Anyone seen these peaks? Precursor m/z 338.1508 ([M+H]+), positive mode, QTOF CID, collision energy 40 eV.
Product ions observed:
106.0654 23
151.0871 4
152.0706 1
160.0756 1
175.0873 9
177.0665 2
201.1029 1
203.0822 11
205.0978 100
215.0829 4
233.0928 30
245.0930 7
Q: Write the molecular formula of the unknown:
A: C19H19N3O3
Q: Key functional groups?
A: amide, lactam, benzene ring, pyridine
Q: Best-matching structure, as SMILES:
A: N(C(=O)C1CC(=O)N(c2ccccc2)C1)c1cnc2c(c1)COCC2
